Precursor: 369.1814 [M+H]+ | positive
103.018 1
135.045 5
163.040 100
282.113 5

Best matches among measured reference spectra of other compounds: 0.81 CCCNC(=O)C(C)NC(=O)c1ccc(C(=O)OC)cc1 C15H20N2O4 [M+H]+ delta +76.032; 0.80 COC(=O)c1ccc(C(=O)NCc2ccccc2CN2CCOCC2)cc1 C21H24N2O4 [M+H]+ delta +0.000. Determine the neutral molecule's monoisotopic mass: 368.1736. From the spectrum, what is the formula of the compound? C21H24N2O4. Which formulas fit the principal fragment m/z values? 282.113 C17H16NO3+; 163.040 C9H7O3+; 135.045 C8H7O2+. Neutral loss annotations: C4H9NO (morpholine) to 282.113. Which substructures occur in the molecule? ester, amide, methoxy, tertiary amine, benzene ring, morpholine. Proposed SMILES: COC(=O)c1ccc(C(=O)NCc2ccc(CN3CCOCC3)cc2)cc1. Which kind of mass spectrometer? Bruker timsTOF Pro 2. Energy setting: 40 eV. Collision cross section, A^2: 191.9.
